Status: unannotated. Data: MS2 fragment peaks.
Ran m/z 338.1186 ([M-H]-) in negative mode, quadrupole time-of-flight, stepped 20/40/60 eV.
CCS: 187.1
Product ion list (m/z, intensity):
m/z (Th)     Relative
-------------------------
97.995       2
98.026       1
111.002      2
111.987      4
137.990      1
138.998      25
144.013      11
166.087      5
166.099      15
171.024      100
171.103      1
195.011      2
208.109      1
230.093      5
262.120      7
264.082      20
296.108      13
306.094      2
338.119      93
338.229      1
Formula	C15H21N3O4S
Smiles	COC(=O)Cc1csc(NC(=O)C(NC(C)=O)C2CCCC2)n1
Name	methyl 2-[2-(2-cyclopentyl-2-acetamidoacetamido)-1,3-thiazol-4-yl]acetate
